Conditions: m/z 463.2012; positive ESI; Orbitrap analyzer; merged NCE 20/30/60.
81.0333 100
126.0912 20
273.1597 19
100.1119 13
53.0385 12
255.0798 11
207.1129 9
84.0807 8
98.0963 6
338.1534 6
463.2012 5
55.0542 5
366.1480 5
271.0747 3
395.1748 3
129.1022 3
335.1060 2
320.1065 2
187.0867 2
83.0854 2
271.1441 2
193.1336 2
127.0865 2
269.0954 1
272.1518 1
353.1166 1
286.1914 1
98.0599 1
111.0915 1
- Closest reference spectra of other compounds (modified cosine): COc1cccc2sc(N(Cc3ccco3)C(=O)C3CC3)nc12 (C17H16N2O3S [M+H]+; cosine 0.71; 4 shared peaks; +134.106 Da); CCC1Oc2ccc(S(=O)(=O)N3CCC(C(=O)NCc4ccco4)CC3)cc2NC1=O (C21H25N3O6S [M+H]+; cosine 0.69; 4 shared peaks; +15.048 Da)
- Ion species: [M+H]+
- Molecular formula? C22H30N4O5S
- Fingerprint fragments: 84.0807 = tetrahydropyridinium (piperidine type)
- Assigned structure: O=C(NCc1ccco1)C1CCCN(S(=O)(=O)c2c[nH]c(C(=O)N3CCCCCC3)c2)C1
- Name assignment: 1-{[5-(AZEPANE-1-CARBONYL)-1H-PYRROL-3-YL]SULFONYL}-N-[(FURAN-2-YL)METHYL]PIPERIDINE-3-CARBOXAMIDE
